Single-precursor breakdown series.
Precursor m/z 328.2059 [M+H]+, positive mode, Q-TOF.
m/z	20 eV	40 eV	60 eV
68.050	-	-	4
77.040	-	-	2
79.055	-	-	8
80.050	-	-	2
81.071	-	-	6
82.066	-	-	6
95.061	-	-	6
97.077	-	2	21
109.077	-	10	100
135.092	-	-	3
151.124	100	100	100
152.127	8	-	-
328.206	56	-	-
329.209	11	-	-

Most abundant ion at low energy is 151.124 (C9H15N2+); at high energy it is 109.077 (C6H9N2+).
Top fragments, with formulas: 151.124 C9H15N2+, 109.077 C6H9N2+, 97.077 C5H9N2+. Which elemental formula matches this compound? C16H29N3O2S. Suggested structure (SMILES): S(C)(=O)(=O)C1CCCCC1NCC(C)Cn1nc(C)cc1C. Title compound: N-[3-(3,5-dimethyl-1H-pyrazol-1-yl)-2-methylpropyl]-2-methanesulfonylcyclohexan-1-amine.
